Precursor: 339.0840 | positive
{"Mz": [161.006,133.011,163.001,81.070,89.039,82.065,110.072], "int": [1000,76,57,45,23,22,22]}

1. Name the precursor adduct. [M+H]+
2. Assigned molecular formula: C15H18N2O3S2
3. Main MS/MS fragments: 161.006 C9H5OS+, 133.011 C8H5S+, 81.070 C6H9+
4. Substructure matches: amide; sulfonamide; benzene ring; piperidine; thiophene
5. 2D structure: NS(=O)(=O)CC1CCN(C(=O)c2cc3ccccc3s2)CC1
6. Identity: [1-(1-benzothiophene-2-carbonyl)piperidin-4-yl]methanesulfonamide
7. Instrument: Bruker timsTOF Pro 2
8. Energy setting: 40 eV
9. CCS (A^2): 178.8
